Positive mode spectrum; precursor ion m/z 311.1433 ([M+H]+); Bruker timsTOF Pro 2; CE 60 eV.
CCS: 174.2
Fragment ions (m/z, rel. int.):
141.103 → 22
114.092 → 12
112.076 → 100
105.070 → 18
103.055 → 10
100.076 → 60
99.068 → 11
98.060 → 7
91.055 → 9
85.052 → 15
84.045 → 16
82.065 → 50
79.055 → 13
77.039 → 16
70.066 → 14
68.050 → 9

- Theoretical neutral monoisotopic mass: 310.1351
- Which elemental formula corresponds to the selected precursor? C15H23N2O3S+
- Exercise: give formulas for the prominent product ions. 141.103 C7H13N2O+, 112.076 C6H10NO+, 105.070 C8H9+, 100.076 C5H10NO+, 82.065 C5H8N+
- The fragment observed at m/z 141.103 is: C7H13N2O+
- Which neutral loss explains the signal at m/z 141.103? C8H10O2S
- What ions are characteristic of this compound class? 100.076 = methylene-morpholinium, 77.039 = phenyl, 70.066 = pyrrolinium (proline/pyrrolidine immonium)
- Proposed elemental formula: C15H22N2O3S
- In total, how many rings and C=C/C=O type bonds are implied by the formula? 6
- Which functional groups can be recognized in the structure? tertiary amine; sulfonamide; benzene ring; morpholine; pyrrolidine
- Structure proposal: CCc1ccccc1S(=O)(=O)N1CC2OCCN(C)C2C1
